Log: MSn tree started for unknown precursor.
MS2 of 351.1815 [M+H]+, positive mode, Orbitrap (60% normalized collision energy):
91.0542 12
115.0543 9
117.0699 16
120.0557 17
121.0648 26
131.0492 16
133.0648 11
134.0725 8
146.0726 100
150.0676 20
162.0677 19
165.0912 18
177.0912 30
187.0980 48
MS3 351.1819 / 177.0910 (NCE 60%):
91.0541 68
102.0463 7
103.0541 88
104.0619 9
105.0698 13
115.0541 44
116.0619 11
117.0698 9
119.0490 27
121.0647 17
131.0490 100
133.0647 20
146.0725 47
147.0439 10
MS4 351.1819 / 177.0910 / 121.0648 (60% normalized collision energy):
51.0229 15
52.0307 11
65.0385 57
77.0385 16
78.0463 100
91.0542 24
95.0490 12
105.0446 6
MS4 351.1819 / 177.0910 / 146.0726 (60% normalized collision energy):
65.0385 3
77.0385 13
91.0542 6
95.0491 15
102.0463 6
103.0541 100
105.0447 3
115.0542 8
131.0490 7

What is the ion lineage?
C20H23N4O2+, minus C9H10N4 gives C11H13O2+, minus C3H4O gives C8H9O+
C20H23N4O2+, minus C9H10N4 gives C11H13O2+, minus CH3O gives C10H10O+
{"formula": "C20H22N4O2", "smiles": "COc1cc2c(cc1OC)CN(c1nccn3nc(C4CC4)cc13)CC2", "name": "2-{2-cyclopropylpyrazolo[1,5-a]pyrazin-4-yl}-6,7-dimethoxy-1,2,3,4-tetrahydroisoquinoline"}
